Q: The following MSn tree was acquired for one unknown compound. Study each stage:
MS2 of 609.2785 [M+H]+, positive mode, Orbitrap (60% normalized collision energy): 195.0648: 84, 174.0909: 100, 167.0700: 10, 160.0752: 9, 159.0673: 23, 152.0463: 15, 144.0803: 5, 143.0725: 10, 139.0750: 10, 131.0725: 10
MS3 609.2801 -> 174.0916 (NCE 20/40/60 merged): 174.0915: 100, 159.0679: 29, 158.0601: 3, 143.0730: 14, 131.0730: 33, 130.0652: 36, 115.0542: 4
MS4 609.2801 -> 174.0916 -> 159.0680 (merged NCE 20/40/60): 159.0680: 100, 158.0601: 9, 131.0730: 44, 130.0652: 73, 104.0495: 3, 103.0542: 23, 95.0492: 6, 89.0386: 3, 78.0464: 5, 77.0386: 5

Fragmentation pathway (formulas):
C33H41N2O9+ -(C22H29NO8)-> C11H12NO+ -(CH3)-> C10H9NO+
{"formula": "C33H40N2O9", "smiles": "COC(=O)C1C2CC3c4[nH]c5cc(OC)ccc5c4CCN3CC2CC(OC(=O)c2cc(OC)c(OC)c(OC)c2)C1OC", "name": "reserpine"}
